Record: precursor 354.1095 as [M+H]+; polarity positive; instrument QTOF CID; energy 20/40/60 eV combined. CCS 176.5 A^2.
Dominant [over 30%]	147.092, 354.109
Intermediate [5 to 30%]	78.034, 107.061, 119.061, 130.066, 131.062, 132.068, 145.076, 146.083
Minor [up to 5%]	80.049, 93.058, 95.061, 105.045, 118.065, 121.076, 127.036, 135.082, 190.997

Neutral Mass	353.1010
Fragments	147.092 C9H11N2+, 119.061 C7H7N2+, 107.061 C6H7N2+
Formula	C16H17F2N3O2S
Rdbe	9
Smiles	c1c(F)c(C)cc(S(=O)(=O)NC2CCN(c3ccccn3)C2)c1F
